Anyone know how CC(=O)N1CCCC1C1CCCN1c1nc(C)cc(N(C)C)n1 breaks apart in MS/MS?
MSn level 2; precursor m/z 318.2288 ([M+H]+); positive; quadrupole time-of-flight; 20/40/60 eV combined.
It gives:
| m/z | rel. int. |
|---|---|
| 79.054 | 5 |
| 95.061 | 4 |
| 124.112 | 11 |
| 136.087 | 13 |
| 153.114 | 9 |
| 165.114 | 61 |
| 276.219 | 6 |
| 318.230 | 100 |
